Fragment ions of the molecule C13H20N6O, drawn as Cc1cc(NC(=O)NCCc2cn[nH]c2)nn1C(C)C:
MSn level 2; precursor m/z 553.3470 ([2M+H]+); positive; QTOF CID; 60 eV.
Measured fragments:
95.0613 100 C5H7N2+
98.0728 24 C4H8N3+
154.1246 16
166.0974 24 C8H12N3O+
Ion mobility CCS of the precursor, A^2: 285.6
